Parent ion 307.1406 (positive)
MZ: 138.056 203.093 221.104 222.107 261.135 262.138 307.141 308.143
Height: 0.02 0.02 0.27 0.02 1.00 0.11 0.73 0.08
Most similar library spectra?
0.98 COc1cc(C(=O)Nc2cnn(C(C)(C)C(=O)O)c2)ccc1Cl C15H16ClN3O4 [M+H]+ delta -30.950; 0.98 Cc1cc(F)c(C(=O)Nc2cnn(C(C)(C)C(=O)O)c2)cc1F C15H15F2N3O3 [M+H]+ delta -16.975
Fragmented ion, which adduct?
[M+H]+
Molecule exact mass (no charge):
306.1328
Candidate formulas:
C14H18N4O4 (+1.7 ppm), C14H26O3S2 (+3.2 ppm), C16H25Cl2F (+5.2 ppm), C8H20F2N4O6 (-5.8 ppm); 28 CHNOPSFCl formulas within 10 ppm
What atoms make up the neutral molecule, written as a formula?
C14H18N4O4
Losses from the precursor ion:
CH2O2 (formic acid (or H2O + CO)) to 261.135
What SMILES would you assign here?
CC(C)c1cc(C(=O)Nc2cnn(C(C)(C)C(=O)O)c2)no1
Identified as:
2-methyl-2-{4-[5-(propan-2-yl)-1,2-oxazole-3-amido]-1H-pyrazol-1-yl}propanoic acid
MS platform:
Bruker timsTOF Pro 2
Which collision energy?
20 eV
Collision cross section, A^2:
179.5
